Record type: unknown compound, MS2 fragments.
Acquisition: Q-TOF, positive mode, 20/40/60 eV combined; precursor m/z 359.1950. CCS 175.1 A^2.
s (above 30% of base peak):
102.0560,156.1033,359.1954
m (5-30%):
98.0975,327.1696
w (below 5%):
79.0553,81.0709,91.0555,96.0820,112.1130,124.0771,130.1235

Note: [M+H]+ assumed; M = 359.1950 - 1.0073 = 358.1877 Da.
formula_candidates=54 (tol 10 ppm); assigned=C18H25F3N2O2; error=+2.5 ppm; rdbe=6
Annotated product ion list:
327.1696 C17H22F3N2O+, loss of methanol (CH4O)
156.1033 C8H14NO2+, loss of C10H12F3N
98.0975 C6H12N+, loss of C12H14F3NO2
96.0820 C6H10N+, loss of C12H16F3NO2
81.0709 C6H9+, loss of C12H17F3N2O2
Assigned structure COC1CCCN(C(=O)NCC(Cc2ccccc2)C(F)(F)F)CC1; molecular formula C18H25F3N2O2.
